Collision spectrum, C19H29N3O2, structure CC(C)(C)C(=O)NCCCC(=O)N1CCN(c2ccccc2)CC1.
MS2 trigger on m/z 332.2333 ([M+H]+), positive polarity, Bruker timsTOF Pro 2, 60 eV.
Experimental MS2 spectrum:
86.061	999	C4H8NO+
104.050	145	C7H6N+
106.066	123	C7H8N+
112.076	108	C6H10NO+
118.066	167	C8H8N+
120.082	488	C8H10N+
131.074	86	C9H9N+
146.097	127	C10H12N+
147.093	197	C9H11N2+
161.108	156	C10H13N2+
189.103	86	C11H13N2O+
231.149	110	C14H19N2O+
CCS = 185.9
